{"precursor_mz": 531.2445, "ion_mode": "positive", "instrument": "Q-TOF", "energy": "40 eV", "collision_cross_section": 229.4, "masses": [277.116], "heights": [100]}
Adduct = [2M+Na]+
Neutral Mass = 254.1267
Formula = C12H18N2O4
Fragments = 277.116 C12H18N2NaO4+
